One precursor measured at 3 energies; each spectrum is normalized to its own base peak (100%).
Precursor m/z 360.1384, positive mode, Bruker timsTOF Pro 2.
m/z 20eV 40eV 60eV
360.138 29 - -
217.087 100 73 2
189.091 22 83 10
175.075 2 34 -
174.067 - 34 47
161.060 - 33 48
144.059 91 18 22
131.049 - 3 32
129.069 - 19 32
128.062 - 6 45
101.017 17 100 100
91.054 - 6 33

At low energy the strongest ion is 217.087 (C13H13O3+), but at high energy 101.017 (C3H5N2S+) outgrows it.
Adduct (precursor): [M+H]+
Fragment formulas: 217.087 C13H13O3+, 189.091 C12H13O2+, 175.075 C11H11O2+, 161.060 C10H9O2+, 144.059 C5H10N3S+, 131.049 C9H7O+, 129.069 C10H9+, 128.062 C10H8+
Proposed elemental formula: C18H21N3O3S
Suggested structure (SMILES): COc1ccc2c(c1)C1(CCO2)CC1C(=O)NC(C)c1nnc(C)s1
